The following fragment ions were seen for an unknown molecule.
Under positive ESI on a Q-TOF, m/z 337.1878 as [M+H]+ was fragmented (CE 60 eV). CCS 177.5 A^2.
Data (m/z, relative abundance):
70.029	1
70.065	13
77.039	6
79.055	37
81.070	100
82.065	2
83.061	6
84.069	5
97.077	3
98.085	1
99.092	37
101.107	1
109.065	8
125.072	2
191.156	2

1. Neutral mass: 336.1798
2. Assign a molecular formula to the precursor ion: C16H25N4O4+
3. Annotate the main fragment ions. 99.092 C5H11N2+; 81.070 C6H9+; 79.055 C6H7+
4. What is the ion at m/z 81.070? C6H9+
5. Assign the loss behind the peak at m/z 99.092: C11H14N2O4
6. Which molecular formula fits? C16H24N4O4
7. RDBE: 7
8. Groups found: carboxylic acid; amide; tertiary amine; piperazine
9. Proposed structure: Cc1nc(CN2CCN(C(=O)C3(C(=O)O)CCCCC3)CC2)no1
